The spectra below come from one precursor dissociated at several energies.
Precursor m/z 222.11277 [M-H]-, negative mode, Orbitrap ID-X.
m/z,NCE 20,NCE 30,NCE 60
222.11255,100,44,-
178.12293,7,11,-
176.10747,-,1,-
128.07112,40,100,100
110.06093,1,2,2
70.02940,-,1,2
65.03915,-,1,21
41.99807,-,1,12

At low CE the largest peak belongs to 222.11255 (C12H16NO3-); by high CE, 128.07112 (C6H10NO2-) is largest.
Fragmentation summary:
178.12293 C11H16NO-; 128.07112 C6H10NO2-; 65.03915 C5H5-; 41.99807 CNO-
Formula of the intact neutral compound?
C12H17NO3
SMILES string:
C1CCCC1(NC(=O)C1CC=CC1)C(=O)O
